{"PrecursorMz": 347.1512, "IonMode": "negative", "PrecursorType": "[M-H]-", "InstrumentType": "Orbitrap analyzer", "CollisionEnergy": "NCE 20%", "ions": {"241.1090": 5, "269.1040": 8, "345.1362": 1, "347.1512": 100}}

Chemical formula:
C20H20N4O2
Give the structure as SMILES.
CC(NC(=O)c1ccc(Nc2ncccn2)cc1)C(O)c1ccccc1
